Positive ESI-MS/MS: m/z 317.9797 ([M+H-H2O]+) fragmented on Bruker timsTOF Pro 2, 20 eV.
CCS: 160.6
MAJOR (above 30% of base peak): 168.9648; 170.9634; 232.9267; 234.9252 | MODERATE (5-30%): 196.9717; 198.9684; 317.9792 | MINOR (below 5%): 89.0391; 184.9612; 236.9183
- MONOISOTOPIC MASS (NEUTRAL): 334.9827
- Identify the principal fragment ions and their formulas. 232.9267 C7H6BrO2S+; 168.9648 C7H6Br+
- Which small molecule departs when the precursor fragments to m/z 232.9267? C4H7NO
- From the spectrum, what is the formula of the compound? C11H14BrNO4S
- Rings/DBs: 5
- Candidate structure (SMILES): C(=O)(O)CCCNS(=O)(=O)c1cc(Br)ccc1C
